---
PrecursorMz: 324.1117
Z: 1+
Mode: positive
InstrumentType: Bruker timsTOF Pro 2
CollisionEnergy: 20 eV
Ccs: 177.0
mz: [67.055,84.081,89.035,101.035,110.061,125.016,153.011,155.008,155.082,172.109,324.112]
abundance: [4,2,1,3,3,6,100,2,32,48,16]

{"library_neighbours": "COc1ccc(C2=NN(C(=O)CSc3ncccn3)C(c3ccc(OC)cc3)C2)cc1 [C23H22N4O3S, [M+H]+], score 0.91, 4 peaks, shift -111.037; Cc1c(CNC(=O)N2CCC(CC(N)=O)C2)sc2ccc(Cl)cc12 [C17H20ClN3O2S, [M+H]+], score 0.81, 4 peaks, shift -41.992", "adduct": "[M+H]+", "formula": "C15H18ClN3O3", "fragments": "172.109 C7H14N3O2+, 155.082 C7H11N2O2+, 153.011 C8H6ClO+, 125.016 C7H6Cl+, 110.061 C6H8NO+, 101.035 C3H5N2O2+, 67.055 C5H7+", "diagnostic_ions": "125.016 = chlorobenzyl", "groups": "amide, primary amine, benzene ring, aryl chloride", "name": "N'-(5-chloro-2,3-dihydro-1-benzofuran-3-yl)-N-{[(1s,3s)-3-aminocyclobutyl]methyl}ethanediamide", "smiles": "NC1CC(CNC(=O)C(=O)NC2COc3ccc(Cl)cc32)C1"}
